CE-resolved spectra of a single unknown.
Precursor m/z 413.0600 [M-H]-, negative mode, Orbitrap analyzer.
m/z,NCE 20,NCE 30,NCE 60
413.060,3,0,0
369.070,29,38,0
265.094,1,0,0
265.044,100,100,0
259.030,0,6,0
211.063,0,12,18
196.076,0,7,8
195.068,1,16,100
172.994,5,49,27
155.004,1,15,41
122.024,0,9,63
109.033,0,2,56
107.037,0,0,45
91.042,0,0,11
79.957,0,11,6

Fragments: 369.070 C19H14FN2O3S-; 155.004 C6H5NO2S-; 91.042 C6H5N-; 79.957 O3S-
Formula: C20H15FN2O5S
Name: 2-({4-[(4-fluoroanilino)sulfonyl]anilino}carbonyl)benzoic acid
Smiles: c1cc(NS(=O)(=O)c2ccc(NC(=O)c3ccccc3C(=O)O)cc2)ccc1F
